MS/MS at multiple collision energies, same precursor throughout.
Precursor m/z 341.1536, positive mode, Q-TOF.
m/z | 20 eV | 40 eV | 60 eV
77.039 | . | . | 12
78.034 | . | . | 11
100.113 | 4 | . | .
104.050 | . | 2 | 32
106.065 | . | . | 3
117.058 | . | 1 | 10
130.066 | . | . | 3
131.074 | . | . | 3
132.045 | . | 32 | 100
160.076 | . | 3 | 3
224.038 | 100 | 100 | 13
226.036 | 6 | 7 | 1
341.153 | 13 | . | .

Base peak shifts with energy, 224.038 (C10H10NO3S+) first, then 132.045 (C8H6NO+) at the top of the ramp.
How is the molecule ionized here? [M+H]+
Formula: C16H24N2O4S
Q: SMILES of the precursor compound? CC(C)CC(CO)NC(=O)c1ccc(N2CCCS2(=O)=O)cc1
